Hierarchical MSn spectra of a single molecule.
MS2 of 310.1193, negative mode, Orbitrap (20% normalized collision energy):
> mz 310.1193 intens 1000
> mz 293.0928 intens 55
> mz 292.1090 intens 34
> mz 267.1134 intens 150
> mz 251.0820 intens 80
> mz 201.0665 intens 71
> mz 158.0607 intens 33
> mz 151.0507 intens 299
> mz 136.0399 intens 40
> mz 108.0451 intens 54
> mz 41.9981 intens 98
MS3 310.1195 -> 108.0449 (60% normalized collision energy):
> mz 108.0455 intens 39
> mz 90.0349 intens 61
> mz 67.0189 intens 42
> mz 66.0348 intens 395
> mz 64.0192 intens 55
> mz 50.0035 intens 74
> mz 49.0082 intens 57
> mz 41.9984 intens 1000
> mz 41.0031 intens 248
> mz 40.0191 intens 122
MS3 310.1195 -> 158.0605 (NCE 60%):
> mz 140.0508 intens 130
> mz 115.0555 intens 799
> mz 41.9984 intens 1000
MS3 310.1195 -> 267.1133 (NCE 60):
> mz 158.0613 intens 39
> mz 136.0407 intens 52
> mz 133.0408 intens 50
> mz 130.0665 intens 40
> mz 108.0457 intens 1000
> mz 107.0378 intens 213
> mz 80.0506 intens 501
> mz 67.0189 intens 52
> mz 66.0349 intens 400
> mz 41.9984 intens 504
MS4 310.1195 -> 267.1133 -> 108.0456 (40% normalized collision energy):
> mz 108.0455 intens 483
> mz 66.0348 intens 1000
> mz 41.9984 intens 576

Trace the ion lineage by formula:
C17H16N3O3- -(C11H10N2O2)-> C6H6NO-
C17H16N3O3- -(C7H8N2O2)-> C10H8NO-
C17H16N3O3- -(CHNO)-> C16H15N2O2- -(C10H9NO)-> C6H6NO-
{"adduct": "[M-H]-", "formula": "C17H17N3O3", "smiles": "Cc1cc(C(=O)N2Cc3ccccc3CC2C(N)=O)cc(=O)[nH]1"}
